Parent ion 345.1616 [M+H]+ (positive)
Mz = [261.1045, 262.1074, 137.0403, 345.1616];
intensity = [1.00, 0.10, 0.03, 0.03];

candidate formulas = C14H24F4N2OS (-0.7 ppm), C13H27Cl2FN4O (-0.8 ppm), C13H29ClN2O4S (+1.9 ppm), C19H21FN2O3 (+2.0 ppm); 64 CHNOPSFCl formulas within 10 ppm
formula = C19H21FN2O3
fragments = 261.1045 C14H14FN2O2+, 137.0403 C8H6FO+
smiles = Cc1ccc(C(=O)NCc2ccnc(OC3CCOCC3)c2)cc1F
name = 3-fluoro-4-methyl-N-{[2-(oxan-4-yloxy)pyridin-4-yl]methyl}benzamide
instrument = Bruker timsTOF Pro 2
collision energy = 20 eV
ccs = 186.7
